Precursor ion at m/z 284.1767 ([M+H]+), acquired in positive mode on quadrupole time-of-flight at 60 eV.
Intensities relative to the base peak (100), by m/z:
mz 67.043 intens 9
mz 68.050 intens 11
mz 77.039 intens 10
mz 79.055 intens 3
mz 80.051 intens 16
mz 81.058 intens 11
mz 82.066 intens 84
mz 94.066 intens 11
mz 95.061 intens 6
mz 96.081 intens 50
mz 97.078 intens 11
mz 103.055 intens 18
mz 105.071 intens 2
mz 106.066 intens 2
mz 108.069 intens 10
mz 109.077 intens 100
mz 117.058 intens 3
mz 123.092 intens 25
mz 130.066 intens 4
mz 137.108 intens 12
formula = C17H21N3O
smiles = CCn1nc(C)c(CNC(=O)C2Cc3ccccc32)c1C
